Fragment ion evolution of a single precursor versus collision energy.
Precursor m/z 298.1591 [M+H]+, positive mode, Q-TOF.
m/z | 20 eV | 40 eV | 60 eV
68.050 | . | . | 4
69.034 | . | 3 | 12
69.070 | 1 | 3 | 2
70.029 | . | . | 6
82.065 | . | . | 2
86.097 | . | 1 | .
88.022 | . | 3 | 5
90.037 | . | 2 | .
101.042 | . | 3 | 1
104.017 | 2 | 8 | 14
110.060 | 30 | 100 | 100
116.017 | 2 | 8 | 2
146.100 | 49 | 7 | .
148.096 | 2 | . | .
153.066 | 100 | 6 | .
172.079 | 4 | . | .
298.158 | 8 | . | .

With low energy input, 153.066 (C7H9N2O2+) is the prominent product ion; with high energy input, 110.060 (C6H8NO+) is.
- Which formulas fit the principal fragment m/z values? 153.066 C7H9N2O2+, 146.100 C7H16NS+, 110.060 C6H8NO+, 104.017 C3H6NOS+, 69.034 C4H5O+
- Which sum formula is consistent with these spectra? C14H23N3O2S
- Putative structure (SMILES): Cc1nc(CNC(=O)N2CCSC(C(C)C)C2)oc1C
